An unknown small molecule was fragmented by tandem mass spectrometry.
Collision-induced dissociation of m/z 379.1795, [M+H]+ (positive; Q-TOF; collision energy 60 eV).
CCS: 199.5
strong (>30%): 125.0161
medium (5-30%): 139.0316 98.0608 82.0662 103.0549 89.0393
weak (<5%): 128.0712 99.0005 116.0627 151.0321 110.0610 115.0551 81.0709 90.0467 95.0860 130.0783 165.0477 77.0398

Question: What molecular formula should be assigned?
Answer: C20H27ClN2O3
Question: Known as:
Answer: 5-{[(3-chlorophenyl)(cyclohexyl)methyl]carbamoyl}piperidine-2-carboxylic acid
Question: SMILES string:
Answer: O=C(NC(c1cccc(Cl)c1)C1CCCCC1)C1CCC(C(=O)O)NC1
